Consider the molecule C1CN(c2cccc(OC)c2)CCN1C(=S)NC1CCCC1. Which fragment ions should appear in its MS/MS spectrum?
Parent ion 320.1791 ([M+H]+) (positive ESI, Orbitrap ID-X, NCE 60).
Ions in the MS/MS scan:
Ion m/z	Height (%)
44.049	8.2
59.990	10.3
69.070	10.2
70.065	2.8
102.037	2.2
118.065	3.1
119.073	12.4
133.052	2.5
135.068	10.5
136.076	4.1
148.076	9.6
150.091	100.0
161.083	3.3
176.107	7.1
191.118	5.4
193.133	34.7
